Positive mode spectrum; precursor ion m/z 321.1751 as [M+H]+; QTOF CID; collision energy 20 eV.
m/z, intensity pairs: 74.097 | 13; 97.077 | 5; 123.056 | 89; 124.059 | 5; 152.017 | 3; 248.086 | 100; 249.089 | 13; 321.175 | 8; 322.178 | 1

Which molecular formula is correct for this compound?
C16H24N4OS
Which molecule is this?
N-[2-(diethylamino)-2-(thiophen-3-yl)ethyl]-1,4-dimethyl-1H-pyrazole-5-carboxamide
Write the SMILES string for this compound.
C(C)N(CC)C(CNC(=O)c1c(C)cnn1C)c1ccsc1
